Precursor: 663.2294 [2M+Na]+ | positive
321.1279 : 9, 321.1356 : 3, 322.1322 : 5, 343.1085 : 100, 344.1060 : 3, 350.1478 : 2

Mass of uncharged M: 320.1195
Empirical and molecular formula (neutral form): C16H20N2O3S
Which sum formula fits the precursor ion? C32H40N4NaO6S2+
Determine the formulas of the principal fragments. 343.1085 C16H20N2NaO3S+
Which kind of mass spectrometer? Bruker timsTOF Pro 2
Energy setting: 20 eV
CCS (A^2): 253.0
